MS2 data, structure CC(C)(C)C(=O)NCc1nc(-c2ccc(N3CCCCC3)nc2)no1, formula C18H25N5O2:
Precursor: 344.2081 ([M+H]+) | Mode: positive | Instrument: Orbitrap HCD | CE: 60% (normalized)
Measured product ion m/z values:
**>30%** 132.0555 [C7H6N3+] / 188.1183
**5-30%** 57.0696 [C4H9+] / 69.0696 [C5H9+] / 120.0554 [C6H6N3+] / 158.0712 / 186.1026 / 204.1134
**<5%** 41.0384 [C3H5+] / 147.0664 [C7H7N4+] / 201.1137 [C11H13N4+] / 203.1294 [C11H15N4+]
